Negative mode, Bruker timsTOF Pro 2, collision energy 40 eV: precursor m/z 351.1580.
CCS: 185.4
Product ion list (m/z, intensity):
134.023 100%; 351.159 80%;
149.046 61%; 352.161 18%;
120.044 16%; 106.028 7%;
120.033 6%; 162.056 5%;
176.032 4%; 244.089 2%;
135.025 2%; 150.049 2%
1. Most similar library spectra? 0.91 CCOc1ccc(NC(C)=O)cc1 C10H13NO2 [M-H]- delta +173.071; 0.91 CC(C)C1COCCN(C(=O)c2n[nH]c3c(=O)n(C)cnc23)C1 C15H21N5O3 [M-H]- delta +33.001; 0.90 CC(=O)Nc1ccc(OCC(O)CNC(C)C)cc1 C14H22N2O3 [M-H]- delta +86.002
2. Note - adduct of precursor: [M-H]-
3. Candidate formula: C18H20N6O2
4. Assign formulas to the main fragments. 149.046 C6H5N4O-
5. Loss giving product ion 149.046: C12H14N2O
6. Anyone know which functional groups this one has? amide; pyridine; pyrrolidine; pyrazole; pyrimidine
7. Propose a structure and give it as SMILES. Cn1cnc2c(C(=O)N3CCCC3CCc3ccccn3)n[nH]c2c1=O
8. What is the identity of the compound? 6-methyl-3-[(2S)-2-[2-(pyridin-2-yl)ethyl]pyrrolidine-1-carbonyl]-1H,6H,7H-pyrazolo[4,3-d]pyrimidin-7-one
